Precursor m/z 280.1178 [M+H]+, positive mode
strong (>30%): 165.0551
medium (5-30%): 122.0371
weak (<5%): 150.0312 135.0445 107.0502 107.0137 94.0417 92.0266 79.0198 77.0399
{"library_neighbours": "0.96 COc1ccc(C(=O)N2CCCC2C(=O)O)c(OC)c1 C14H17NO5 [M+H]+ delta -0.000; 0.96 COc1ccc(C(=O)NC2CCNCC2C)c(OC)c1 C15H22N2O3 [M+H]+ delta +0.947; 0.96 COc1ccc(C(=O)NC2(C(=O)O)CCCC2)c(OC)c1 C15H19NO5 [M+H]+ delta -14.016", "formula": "C14H17NO5", "fragments": "165.0551 C9H9O3+; 122.0371 C7H6O2+; 77.0399 C6H5+", "diagnostic_ions": "135.0445 = methylenedioxybenzyl or methoxybenzoyl, 77.0399 = phenyl", "smiles": "COc1ccc(C(=O)NC2(C(=O)O)CCC2)c(OC)c1", "instrument": "Bruker timsTOF Pro 2", "collision_energy": "20/40/60 eV combined", "ccs": "161.4"}
